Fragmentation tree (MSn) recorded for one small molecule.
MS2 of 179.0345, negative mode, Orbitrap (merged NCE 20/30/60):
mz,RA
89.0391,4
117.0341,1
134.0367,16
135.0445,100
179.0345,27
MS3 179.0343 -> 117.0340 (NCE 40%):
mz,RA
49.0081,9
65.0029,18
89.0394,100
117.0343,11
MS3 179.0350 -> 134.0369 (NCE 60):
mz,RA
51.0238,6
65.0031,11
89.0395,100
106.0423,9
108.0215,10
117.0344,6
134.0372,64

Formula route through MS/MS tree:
C9H7O4- -(CH2O3)-> C8H5O-
C9H7O4- -(CHO2)-> C8H6O2-
Question: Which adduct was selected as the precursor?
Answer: [M-H]-
Question: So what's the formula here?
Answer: C9H8O4
Question: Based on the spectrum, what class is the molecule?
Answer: Phenylpropanoids and polyketides > Cinnamic acids and derivatives > Hydroxycinnamic acids and derivatives
Question: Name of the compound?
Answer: caffeic acid
Question: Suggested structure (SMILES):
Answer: O=C(O)C=Cc1ccc(O)c(O)c1
Question: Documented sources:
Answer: Vitis vinifera, Olea europaea, Actaea racemosa and others
